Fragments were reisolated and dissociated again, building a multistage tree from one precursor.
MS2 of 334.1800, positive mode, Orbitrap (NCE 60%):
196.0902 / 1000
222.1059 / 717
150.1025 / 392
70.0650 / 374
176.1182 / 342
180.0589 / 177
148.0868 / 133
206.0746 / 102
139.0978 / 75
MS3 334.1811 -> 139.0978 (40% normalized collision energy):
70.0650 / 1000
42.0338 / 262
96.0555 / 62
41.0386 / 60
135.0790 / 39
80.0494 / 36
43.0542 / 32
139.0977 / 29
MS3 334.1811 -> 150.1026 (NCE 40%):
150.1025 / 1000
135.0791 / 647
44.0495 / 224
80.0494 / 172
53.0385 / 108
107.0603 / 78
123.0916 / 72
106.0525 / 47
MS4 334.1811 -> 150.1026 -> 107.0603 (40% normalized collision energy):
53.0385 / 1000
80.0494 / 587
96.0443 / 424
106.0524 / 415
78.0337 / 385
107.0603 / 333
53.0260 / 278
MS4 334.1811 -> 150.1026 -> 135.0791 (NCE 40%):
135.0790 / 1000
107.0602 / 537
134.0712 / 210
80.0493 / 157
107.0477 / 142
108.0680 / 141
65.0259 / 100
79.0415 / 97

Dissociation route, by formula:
C15H24N7S+ -(C9H13N3S)-> C6H11N4+
C15H24N7S+ -(C7H12N4S)-> C8H12N3+ -(C2H5N)-> C6H7N2+
C15H24N7S+ -(C7H12N4S)-> C8H12N3+ -(CH3)-> C7H9N3+
ADDUCT: [M+H]+
FORMULA: C15H23N7S
SMILES: N1(c2cc(CC)nc(SC)n2)CCN(CCn2nccn2)CC1
